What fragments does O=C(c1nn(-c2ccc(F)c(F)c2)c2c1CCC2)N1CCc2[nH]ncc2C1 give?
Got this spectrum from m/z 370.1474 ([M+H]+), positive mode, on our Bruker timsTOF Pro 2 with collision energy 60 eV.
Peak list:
m/z 80.050 (I 11) (C5H6N+)
m/z 107.061 (I 4) (C6H7N2+)
m/z 113.020 (I 13) (C6H3F2+)
m/z 140.031 (I 6)
m/z 141.027 (I 3)
m/z 151.036 (I 3)
m/z 153.039 (I 100)
m/z 178.047 (I 6)
m/z 179.051 (I 6)
m/z 191.042 (I 15) (C10H5F2N2+)
m/z 192.063 (I 5)
m/z 203.055 (I 4) (C12H7F2N+)
m/z 204.055 (I 5)
m/z 219.074 (I 13) (C12H9F2N2+)
m/z 245.053 (I 6) (C13H7F2N2O+)
m/z 247.069 (I 90) (C13H9F2N2O+)
CCS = 188.3
